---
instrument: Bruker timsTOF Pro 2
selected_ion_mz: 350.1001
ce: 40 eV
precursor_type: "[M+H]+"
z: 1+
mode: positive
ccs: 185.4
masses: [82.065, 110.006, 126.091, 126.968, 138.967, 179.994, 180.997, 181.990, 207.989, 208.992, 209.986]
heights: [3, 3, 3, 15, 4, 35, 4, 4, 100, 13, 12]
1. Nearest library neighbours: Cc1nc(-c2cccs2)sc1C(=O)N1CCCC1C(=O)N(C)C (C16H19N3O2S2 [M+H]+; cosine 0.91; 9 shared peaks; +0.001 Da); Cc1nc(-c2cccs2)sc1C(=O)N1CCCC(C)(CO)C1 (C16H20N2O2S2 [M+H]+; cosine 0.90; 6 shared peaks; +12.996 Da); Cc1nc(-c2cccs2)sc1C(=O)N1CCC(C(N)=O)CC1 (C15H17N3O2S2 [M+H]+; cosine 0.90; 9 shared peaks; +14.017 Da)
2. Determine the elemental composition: C16H19N3O2S2
3. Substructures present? amide, piperidine, thiophene, thiazole
4. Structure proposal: c1(C(=O)N2CCC(CC(N)=O)CC2)sc(-c2cccs2)nc1C
